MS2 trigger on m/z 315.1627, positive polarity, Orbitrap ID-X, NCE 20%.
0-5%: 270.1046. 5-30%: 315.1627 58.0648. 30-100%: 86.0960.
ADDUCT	[M+H]+
NEUTRAL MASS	314.1550
FORMULA	C19H23ClN2
NAME	clomipramine
SMILES	CN(C)CCCN1c2ccccc2CCc2ccc(Cl)cc21
